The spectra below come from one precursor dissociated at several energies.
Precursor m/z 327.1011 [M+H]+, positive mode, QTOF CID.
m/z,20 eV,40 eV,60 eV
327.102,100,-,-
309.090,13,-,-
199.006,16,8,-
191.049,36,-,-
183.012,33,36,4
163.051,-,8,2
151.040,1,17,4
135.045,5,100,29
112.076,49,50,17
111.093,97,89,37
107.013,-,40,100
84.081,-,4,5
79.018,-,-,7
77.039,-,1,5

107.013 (C6H3O2+) becomes the base peak at high energy, while 327.102 (C14H19N2O5S+) holds that role at low energy.
For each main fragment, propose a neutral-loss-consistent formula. 309.090 C14H17N2O4S+; 199.006 C8H7O4S+; 183.012 C8H7O3S+; 135.045 C8H7O2+; 112.076 C6H10NO+; 111.093 C6H11N2+; 107.013 C6H3O2+. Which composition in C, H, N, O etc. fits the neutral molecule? C14H18N2O5S. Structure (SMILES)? O=C1CCCN1CCNS(=O)(=O)c1ccc2c(c1)OCCO2.
